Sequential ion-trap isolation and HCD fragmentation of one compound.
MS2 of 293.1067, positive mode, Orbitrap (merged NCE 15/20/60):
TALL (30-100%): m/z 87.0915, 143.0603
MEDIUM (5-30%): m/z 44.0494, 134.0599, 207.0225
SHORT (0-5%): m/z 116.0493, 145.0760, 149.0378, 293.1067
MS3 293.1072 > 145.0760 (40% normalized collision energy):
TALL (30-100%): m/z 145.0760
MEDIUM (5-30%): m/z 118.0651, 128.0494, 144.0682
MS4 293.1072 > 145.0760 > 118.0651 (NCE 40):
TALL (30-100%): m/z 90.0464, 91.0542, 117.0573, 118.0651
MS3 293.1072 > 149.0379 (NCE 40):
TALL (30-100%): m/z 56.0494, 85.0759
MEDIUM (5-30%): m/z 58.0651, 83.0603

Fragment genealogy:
C13H17N4O2S+ -(C4H8N2O2S)-> C9H9N2+ -(CHN)-> C8H8N+
C13H17N4O2S+ -(C9H8N2)-> C4H9N2O2S+
Question: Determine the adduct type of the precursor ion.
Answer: [M+H]+
Question: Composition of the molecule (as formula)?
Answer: C13H16N4O2S
Question: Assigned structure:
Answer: O=S(=O)(Nc1cccc2cccnc12)N1CCNCC1
